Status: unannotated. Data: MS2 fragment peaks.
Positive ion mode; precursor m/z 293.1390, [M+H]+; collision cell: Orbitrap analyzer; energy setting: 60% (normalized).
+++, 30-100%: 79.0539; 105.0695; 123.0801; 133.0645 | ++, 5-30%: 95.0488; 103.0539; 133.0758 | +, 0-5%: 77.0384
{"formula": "C17H16N4O", "rdbe": "12", "groups": "amide; benzene ring", "smiles": "n1cn[nH]c1-c1ccccc1NC(=O)c1cc(C)cc(C)c1"}
